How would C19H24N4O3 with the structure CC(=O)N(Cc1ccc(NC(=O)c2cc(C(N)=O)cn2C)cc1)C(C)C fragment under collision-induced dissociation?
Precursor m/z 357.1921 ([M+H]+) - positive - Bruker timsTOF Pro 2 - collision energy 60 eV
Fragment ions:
large, >30%:
151.051,152.035
medium, 5-30%:
95.061,106.029,108.046,123.056,133.041,134.025,183.092
small, <5%:
82.030,136.040,153.032
